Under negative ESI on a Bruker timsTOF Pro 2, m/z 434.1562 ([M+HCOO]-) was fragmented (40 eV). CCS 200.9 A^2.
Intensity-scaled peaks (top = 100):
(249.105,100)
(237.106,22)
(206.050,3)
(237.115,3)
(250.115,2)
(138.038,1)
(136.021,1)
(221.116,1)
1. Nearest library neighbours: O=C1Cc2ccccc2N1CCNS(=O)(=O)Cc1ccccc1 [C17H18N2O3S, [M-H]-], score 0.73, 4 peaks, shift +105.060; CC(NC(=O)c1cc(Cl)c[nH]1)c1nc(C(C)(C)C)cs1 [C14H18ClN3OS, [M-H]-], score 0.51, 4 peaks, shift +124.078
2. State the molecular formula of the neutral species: C20H24FN3O2S
3. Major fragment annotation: 249.105 C13H14FN2O2-, 237.106 C12H14FN2O2-
4. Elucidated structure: CCCC(NC(=O)NCc1ccc(F)cc1)C(=O)N1CCc2sccc2C1
